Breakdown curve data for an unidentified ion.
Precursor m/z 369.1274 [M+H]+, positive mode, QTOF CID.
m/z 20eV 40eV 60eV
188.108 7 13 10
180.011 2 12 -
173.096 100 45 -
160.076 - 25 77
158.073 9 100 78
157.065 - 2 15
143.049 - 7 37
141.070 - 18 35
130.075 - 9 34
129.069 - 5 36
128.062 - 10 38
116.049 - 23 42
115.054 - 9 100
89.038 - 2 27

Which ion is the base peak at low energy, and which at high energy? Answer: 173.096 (C12H13O+) and 115.054 (C9H7+), respectively.
- Fragment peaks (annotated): 188.108 C12H14NO+; 180.011 C8H6NO2S+; 173.096 C12H13O+; 160.076 C10H10NO+; 158.073 C11H10O+; 157.065 C11H9O+; 143.049 C10H7O+; 141.070 C11H9+
- Empirical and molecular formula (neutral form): C20H20N2O3S
- Propose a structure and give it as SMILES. COc1ccc2c(c1)C1(CC1)CN(S(=O)(=O)c1cccc(C)c1C#N)C2
